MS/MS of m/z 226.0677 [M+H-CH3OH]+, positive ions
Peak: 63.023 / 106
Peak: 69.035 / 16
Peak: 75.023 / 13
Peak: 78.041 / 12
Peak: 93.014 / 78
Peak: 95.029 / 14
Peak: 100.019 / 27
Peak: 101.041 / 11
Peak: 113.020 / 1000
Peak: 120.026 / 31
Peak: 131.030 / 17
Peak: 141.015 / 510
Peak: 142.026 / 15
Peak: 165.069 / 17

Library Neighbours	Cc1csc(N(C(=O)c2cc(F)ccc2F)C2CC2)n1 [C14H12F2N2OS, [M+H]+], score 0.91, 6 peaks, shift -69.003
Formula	C12H13F2NO3
Fragments	141.015 C7H3F2O+, 113.020 C6H3F2+, 93.014 C6H2F+
Smiles	COC(=O)CC(C)NC(=O)c1c(F)cccc1F
Instrument	Bruker timsTOF Pro 2
Collision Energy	60 eV
Ccs	150.4
